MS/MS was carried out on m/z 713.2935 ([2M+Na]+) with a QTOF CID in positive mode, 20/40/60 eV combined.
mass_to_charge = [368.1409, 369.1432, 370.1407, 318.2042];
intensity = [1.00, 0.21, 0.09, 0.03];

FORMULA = C18H23N3O2S
PRECURSOR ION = C36H46N6NaO4S2+
